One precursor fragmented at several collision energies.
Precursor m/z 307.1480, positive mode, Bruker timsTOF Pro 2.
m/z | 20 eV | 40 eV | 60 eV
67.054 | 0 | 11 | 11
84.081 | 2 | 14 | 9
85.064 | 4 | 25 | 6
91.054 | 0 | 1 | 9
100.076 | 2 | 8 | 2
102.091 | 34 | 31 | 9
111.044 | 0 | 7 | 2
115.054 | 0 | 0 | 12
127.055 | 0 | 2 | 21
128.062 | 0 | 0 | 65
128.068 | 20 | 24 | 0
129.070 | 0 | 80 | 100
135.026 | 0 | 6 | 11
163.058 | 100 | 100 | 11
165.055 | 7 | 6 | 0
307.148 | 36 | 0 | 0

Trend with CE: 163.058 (C10H11S+) dominant early, 129.070 (C10H9+) dominant late.
Adduct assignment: [M+H]+. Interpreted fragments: 163.058 C10H11S+, 135.026 C8H7S+, 129.070 C10H9+, 128.062 C10H8+, 127.055 C10H7+, 115.054 C9H7+, 102.091 C5H12NO+, 85.064 C5H9O+. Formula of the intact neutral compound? C16H22N2O2S. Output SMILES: O=C(NCC1SCCc2ccccc21)N1CCCC1CO.
